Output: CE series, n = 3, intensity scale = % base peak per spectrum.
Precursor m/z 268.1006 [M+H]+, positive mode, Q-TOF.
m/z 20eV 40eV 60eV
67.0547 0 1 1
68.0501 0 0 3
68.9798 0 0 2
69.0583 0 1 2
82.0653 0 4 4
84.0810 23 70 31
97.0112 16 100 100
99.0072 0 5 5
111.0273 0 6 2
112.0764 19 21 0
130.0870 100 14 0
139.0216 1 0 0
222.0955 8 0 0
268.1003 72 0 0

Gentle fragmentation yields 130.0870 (C6H12NO2+) as the main ion, while stronger fragmentation makes 97.0112 (C5H5S+) the main ion.
Question: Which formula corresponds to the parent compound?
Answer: C13H17NO3S
Question: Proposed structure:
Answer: CC1(C(=O)O)CCN(C(=O)CCc2cccs2)C1
